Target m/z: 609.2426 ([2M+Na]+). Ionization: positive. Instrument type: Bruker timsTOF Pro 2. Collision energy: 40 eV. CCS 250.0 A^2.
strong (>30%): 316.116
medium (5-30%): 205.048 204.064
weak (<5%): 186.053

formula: C15H19NO5
smiles: COc1cc(OC)ccc1C(=O)NC1(C(=O)O)CCCC1
name: 1-(2,4-dimethoxybenzamido)cyclopentane-1-carboxylic acid
